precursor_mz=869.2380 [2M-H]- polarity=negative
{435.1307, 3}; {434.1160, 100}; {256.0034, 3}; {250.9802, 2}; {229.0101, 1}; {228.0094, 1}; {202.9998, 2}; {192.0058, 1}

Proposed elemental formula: C21H20F3N3O2S. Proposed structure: O=C(CC1Sc2ccc(C(F)(F)F)cc2NC1=O)N1CCN(c2ccccc2)CC1. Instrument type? Bruker timsTOF Pro 2. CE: stepped 20/40/60 eV. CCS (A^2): 270.6.
